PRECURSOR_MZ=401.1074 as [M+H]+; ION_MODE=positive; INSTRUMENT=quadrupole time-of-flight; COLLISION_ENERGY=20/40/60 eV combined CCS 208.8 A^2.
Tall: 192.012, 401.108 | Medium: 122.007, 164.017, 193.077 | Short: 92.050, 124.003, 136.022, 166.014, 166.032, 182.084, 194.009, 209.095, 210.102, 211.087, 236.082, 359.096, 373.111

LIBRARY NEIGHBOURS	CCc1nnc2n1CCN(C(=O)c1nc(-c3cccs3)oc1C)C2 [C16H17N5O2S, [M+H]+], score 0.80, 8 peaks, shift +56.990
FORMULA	C22H16N4O2S
PRECURSOR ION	C22H17N4O2S+
RDBE	17
SMILES	O=C1CSc2ccc(C(=O)Nc3cccc(-c4nc5ccccc5[nH]4)c3)cc2N1
